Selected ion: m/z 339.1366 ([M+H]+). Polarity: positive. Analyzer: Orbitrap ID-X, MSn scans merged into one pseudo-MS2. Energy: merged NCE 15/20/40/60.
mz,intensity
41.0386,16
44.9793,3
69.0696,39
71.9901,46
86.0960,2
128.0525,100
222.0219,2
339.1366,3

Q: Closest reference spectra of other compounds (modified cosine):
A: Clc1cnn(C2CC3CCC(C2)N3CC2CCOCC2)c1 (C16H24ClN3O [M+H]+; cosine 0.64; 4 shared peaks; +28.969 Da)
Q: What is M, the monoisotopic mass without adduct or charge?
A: 338.1300
Q: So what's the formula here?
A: C16H22N2O4S
Q: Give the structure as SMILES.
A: COC(=O)c1cc(OC)c(OC)cc1NC(=S)N1CCCCC1
